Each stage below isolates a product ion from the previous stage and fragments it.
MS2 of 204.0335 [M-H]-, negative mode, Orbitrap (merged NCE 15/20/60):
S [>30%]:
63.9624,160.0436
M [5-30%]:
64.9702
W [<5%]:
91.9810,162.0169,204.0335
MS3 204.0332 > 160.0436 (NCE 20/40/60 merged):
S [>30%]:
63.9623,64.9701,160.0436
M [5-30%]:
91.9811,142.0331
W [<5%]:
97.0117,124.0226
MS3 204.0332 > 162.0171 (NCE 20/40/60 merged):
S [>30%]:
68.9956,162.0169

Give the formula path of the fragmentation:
C7H10NO4S- -(CO2)-> C6H10NO2S-
Elemental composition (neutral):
C7H11NO4S
Elucidated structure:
C1CCC2CN1S(=O)(=O)C2C(=O)O
